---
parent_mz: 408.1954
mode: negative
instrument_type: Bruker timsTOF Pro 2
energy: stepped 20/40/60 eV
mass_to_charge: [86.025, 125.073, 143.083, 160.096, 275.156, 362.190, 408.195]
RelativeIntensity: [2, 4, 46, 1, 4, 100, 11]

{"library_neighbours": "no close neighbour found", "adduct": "[M+HCOO]-", "formula": "C16H27F2N3O4", "precursor_ion": "C17H28F2N3O6-", "fragments": "362.190 C16H26F2N3O4-; 143.083 C6H11N2O2-; 125.073 C6H9N2O-", "smiles": "COC1(CNC(=O)N2CC(C)OC(C(N)=O)C2)CCC(C(F)F)CC1", "name": "N4-{[4-(difluoromethyl)-1-methoxycyclohexyl]methyl}-6-methylmorpholine-2,4-dicarboxamide"}
